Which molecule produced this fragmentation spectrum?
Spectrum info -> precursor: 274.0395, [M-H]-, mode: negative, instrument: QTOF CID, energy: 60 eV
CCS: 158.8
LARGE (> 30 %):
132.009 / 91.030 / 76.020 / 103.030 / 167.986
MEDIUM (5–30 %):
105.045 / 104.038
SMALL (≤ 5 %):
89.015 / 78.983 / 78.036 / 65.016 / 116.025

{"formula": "C13H10ClN3O2", "smiles": "Cn1cc(C#N)cc1C(=O)Nc1ccc(Cl)cc1O"}
